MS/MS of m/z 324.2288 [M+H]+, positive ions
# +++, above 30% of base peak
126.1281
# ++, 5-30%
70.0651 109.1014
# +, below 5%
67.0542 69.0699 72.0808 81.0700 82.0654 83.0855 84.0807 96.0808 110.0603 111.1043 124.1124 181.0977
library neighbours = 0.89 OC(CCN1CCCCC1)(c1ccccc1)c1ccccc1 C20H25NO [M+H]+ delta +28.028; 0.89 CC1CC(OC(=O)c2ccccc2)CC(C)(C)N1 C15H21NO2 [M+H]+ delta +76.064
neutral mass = 323.2209
candidate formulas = C10H29N9OS (-0.2 ppm), C17H29N3O3 (+2.0 ppm), C15H26FN7 (-5.7 ppm), C17H29F4N (-6.5 ppm); 15 CHNOPSFCl formulas within 10 ppm
formula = C17H29N3O3
smiles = c1(C)noc(C)c1CCCNC(=O)N1CC(C)(C)OC(C)(C)C1
instrument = Bruker timsTOF Pro 2
collision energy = 40 eV
ccs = 172.6
